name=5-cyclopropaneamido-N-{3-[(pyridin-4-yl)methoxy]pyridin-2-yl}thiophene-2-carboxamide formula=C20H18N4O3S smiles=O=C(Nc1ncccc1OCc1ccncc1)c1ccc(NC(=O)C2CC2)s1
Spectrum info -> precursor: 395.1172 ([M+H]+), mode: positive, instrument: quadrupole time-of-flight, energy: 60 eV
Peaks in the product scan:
strong (>30%): 126.0014 [C5H4NOS+]
medium (5-30%): 70.9958 93.0578 [C6H7N+] 110.0479 [C5H6N2O+]
weak (<5%): 69.0343 [C4H5O+] 92.0503 [C6H6N+] 98.0065 [C4H4NS+] 100.0221 [C4H6NS+]
